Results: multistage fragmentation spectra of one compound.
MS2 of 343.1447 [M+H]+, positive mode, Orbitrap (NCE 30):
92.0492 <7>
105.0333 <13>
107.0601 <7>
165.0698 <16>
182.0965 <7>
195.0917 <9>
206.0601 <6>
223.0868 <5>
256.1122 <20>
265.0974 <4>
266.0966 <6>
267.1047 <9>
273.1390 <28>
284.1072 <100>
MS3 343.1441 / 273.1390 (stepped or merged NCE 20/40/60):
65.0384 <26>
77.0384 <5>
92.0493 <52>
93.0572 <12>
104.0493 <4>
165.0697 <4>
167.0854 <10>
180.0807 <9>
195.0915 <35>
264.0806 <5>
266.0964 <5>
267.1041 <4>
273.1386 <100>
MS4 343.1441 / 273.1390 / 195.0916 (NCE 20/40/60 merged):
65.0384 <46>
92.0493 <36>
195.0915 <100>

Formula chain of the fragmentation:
C22H19N2O2+, minus C3H2O2 gives C19H17N2+
- Elemental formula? C22H18N2O2
- SMILES: CC1=NN(c2ccccc2)C(=O)C(c2ccccc2)(c2ccccc2)O1
